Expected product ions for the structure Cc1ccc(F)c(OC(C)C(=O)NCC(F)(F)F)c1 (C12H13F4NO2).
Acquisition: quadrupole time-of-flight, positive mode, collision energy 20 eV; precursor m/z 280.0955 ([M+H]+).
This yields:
106.0099/5 = C3H2F2NO+,
125.0763/3 = C8H10F+,
126.0164/28 = C3H3F3NO+,
126.0531/10 = C4H7F3N+,
134.0414/3 = C5H6F2NO+,
153.0713/100 = C9H10FO+,
154.0475/12 = C5H7F3NO+,
155.0556/11 = C5H8F3NO+,
280.0954/3 = C12H14F4NO2+
Ion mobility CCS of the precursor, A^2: 157.1
